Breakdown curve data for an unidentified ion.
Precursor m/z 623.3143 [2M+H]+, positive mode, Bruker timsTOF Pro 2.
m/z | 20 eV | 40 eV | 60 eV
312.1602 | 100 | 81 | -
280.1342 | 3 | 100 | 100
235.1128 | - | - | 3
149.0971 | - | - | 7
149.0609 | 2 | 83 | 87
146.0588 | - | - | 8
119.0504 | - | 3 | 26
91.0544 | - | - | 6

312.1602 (C19H22NO3+) dominates at low energy and 280.1342 (C18H18NO2+) at high energy.
FRAGMENTS	312.1602 C19H22NO3+, 280.1342 C18H18NO2+, 149.0609 C9H9O2+, 119.0504 C8H7O+
FORMULA	C19H21NO3
SMILES	COCc1ccccc1C(=O)N1CCc2cccc(OC)c2C1
